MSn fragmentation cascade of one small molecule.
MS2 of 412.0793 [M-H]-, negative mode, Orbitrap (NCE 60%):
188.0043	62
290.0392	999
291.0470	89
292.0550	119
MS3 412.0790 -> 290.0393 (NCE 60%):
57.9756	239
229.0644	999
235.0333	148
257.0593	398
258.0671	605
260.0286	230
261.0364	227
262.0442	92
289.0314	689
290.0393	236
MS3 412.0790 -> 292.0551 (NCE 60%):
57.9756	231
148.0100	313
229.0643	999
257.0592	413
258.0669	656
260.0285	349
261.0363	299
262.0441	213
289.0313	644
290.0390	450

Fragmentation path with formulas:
C20H18N3O3S2- -(C4H10O2S)-> C16H8N3OS-
C20H18N3O3S2- -(C4H8O2S)-> C16H10N3OS-
Elemental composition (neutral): C20H19N3O3S2. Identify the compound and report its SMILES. CC(C)(C)S(=O)(=O)c1cc2c(Nc3ccc4scnc4c3)ccnc2cc1O.
